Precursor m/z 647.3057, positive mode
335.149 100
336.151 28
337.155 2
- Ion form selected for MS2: [2M+Na]+
- Formula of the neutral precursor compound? C17H20N4O2
- Which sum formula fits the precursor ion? C34H40N8NaO4+
- Key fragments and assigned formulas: 335.149 C17H20N4NaO2+
- Which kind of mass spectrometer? Bruker timsTOF Pro 2
- Which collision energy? 40 eV
- CCS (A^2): 246.1
